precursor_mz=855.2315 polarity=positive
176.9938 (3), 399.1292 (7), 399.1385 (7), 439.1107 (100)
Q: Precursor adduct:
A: [2M+Na]+
Q: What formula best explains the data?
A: C19H15F3N6O2
Q: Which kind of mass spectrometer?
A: Bruker timsTOF Pro 2
Q: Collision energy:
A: 40 eV
Q: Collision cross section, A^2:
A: 258.6
